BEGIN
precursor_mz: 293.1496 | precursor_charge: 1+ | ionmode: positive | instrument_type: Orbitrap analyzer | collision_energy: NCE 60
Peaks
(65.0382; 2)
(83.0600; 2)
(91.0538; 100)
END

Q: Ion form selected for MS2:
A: [M+H]+
Q: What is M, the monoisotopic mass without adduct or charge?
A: 292.1423
Q: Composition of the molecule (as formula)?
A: C15H20N2O4
Q: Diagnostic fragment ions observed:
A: 91.0538 = benzyl/tropylium
Q: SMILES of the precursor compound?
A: C1(C(=O)OCC)CNCCN1C(=O)OCc1ccccc1
